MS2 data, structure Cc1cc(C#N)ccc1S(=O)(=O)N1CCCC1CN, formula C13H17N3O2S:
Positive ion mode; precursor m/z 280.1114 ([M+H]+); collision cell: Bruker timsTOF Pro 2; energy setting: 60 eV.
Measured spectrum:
DOMINANT (above 30% of base peak): 89.0392 [C7H5+],116.0500 [C8H6N+]. INTERMEDIATE (5-30%): 82.0656 [C5H8N+],90.0346. MINOR (below 5%): 84.0817 [C5H10N+].
CCS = 169.0
